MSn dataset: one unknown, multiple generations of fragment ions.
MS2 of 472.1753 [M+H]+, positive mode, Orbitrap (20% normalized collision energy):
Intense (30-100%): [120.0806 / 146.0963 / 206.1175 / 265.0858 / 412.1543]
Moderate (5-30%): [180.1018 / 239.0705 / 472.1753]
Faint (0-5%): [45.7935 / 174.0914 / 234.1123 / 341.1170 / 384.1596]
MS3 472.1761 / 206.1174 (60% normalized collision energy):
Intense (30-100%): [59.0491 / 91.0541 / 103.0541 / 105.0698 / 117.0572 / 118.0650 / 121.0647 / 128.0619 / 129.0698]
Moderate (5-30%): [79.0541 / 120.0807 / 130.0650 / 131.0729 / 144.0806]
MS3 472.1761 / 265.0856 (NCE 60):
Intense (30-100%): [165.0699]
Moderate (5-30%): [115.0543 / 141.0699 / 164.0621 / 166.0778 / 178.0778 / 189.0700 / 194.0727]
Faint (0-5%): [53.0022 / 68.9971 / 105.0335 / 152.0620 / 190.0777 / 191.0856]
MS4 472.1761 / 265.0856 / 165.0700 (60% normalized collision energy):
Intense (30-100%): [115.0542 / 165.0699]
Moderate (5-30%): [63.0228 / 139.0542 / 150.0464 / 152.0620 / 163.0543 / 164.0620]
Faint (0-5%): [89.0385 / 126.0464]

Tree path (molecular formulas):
C28H26NO6+, minus C16H10O4 gives C12H16NO2+
C28H26NO6+, minus C11H13NO3 gives C17H13O3+
Write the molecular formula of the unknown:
C28H25NO6
What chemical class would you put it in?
Phenylpropanoids and polyketides / Neoflavonoids
Name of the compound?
EiM07-19709
Structure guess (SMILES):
c12cc(OC(C)C(=O)NC(Cc3ccccc3)C(=O)OC)ccc1c(-c1ccccc1)cc(=O)o2
